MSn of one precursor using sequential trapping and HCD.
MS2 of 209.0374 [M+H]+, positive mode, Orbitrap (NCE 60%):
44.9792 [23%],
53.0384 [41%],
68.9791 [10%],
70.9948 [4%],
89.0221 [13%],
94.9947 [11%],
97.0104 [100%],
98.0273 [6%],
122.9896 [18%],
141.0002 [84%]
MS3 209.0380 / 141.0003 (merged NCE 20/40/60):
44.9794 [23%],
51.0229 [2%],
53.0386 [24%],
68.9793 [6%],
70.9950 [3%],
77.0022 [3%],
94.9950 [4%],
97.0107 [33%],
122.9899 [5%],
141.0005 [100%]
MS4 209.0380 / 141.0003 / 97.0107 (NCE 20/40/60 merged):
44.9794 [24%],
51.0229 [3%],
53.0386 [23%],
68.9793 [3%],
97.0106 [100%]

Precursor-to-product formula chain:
C9H9N2O2S+, minus C3H4N2 gives C6H5O2S+, minus CO2 gives C5H5S+
Which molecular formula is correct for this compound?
C9H8N2O2S
Assigned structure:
O=C(O)c1cc(Cn2cccn2)cs1
